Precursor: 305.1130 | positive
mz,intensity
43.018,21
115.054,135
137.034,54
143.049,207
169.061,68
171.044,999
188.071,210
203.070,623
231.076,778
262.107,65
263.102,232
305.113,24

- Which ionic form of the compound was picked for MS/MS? [M+H]+
- Formula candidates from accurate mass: C15H16N2O5 (-0.7 ppm), C21H14F2 (-2.1 ppm), C15H22ClFOS (-2.2 ppm), C8H19ClF2N6S (+2.9 ppm); 21 CHNOPSFCl formulas within 5 ppm
- What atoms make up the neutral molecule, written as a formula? C15H16N2O5
- Formula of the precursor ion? C15H17N2O5+
- Proposed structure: COC(=O)C1C2c3ccccc3OC1(C)NC(=O)N2C(C)=O
- Library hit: (Chimeric precursor selection)
- Instrument: Orbitrap ID-X
- Energy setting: stepped or merged NCE 15/20/60
